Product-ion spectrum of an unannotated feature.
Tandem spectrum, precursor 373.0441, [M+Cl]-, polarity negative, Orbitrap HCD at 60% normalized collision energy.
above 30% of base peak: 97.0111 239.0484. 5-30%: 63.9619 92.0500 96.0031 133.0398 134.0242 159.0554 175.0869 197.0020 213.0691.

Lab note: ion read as [M+Cl]-, so M = 373.0441 - 34.9694 = 338.0747 Da.
5 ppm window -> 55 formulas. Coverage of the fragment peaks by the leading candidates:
C12H16F2N2O5S -0.3 ppm, 94%
C9H19N6O2PS2 -0.5 ppm, 94%
C15H15FN2O4S +3.1 ppm, 100%
C15H18N2O3S2 -3.5 ppm, 100%
C13H17F3N2OS2 +3.7 ppm, 83%
Rather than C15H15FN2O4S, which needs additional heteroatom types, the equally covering C15H18N2O3S2 is selected (-3.5 ppm, RDBE 8).
With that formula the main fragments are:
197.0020 C7H5N2O3S-, loss of C8H13ClS
97.0111 C5H5S-, loss of C10H13ClN2O3S
96.0031 C5H4S-, loss of C10H14ClN2O3S
92.0500 C6H6N-, loss of C9H12ClNO3S2
63.9619 O2S-, loss of C15H18ClN2OS
Substructure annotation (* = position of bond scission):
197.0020 *NS(=O)(=O)c1ccc(NC(*)=O)cc1
97.0111 *Cc1cccs1
96.0031 *Cc1cccs1
92.0500 *Nc1ccc(*)cc1
With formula C15H18N2O3S2, the structure that explains the spectrum is CC(C)NS(=O)(=O)c1ccc(NC(=O)Cc2cccs2)cc1.
